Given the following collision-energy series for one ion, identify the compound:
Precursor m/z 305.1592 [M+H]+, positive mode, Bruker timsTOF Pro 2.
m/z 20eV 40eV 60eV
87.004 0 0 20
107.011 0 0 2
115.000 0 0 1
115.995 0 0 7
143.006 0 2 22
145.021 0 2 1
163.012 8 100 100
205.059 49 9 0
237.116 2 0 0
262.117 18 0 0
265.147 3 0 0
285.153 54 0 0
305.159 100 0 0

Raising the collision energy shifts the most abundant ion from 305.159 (C13H20F3N4O+) to 163.012 (C5H2F3N2O+).
What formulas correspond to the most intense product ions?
285.153 C13H19F2N4O+; 262.117 C11H15F3N3O+; 205.059 C8H8F3N2O+; 163.012 C5H2F3N2O+; 143.006 C5HF2N2O+
Best-fit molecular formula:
C13H19F3N4O
Structure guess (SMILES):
CC(C)n1ncc(C(=O)N2CCCNCC2)c1C(F)(F)F
